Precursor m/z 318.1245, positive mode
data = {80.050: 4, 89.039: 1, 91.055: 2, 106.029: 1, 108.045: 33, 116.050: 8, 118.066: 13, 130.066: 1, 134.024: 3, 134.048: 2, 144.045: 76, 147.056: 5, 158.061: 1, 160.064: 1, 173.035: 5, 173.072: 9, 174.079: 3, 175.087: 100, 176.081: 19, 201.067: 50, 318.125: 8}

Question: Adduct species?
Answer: [M+H]+
Question: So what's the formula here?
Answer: C19H15N3O2
Question: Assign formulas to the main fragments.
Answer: 201.067 C11H9N2O2+; 175.087 C10H11N2O+; 144.045 C9H6NO+
Question: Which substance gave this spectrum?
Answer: N-(2-cyclopropyl-1,3-benzoxazol-5-yl)-1H-indole-3-carboxamide
Question: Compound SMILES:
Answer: O=C(Nc1ccc2oc(C3CC3)nc2c1)c1c[nH]c2ccccc12
Question: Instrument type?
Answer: Bruker timsTOF Pro 2
Question: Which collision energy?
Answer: 40 eV
Question: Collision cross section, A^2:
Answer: 183.4
